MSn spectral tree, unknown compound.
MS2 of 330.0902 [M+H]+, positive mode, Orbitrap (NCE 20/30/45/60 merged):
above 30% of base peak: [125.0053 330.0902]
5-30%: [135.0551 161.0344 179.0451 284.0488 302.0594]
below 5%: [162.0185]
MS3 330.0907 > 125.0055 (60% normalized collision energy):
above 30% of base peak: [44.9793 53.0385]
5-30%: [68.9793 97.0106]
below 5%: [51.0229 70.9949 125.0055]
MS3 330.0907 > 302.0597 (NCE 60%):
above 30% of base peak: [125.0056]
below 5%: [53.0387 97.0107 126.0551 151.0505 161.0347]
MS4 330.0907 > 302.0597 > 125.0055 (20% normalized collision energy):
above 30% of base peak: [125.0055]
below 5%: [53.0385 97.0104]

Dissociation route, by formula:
C16H16N3O3S+ -(C10H11N3O2)-> C6H5OS+
C16H16N3O3S+ -(C2H4)-> C14H12N3O3S+ -(C8H7N3O2)-> C6H5OS+
formula	C16H15N3O3S
smiles	CCOC(=O)c1cnn2ccc(NC(=O)c3cc(C)cs3)cc12
